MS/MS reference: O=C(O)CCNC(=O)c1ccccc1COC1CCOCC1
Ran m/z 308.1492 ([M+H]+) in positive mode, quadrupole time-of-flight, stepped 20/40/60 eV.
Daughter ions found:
* 91.0548 -> 17
* 116.0500 -> 2
* 118.0656 -> 2
* 119.0503 -> 7
* 135.0451 -> 24
* 146.0611 -> 100
* 188.0718 -> 5
* 206.0824 -> 73
